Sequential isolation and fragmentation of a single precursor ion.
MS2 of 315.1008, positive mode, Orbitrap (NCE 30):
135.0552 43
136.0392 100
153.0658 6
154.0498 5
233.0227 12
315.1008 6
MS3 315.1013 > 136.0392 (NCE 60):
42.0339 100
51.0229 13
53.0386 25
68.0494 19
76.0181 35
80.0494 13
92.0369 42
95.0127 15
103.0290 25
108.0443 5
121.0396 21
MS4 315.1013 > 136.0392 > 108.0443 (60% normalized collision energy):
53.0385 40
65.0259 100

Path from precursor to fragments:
C13H19N2O5S+ -(C6H13NO3S)-> C7H6NO2+ -(CO)-> C6H6NO+
Precursor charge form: [M+H]+. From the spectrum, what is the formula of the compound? C13H18N2O5S. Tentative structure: Cn1cc(C(=O)NS(=O)(=O)CC2CCCCO2)ccc1=O.
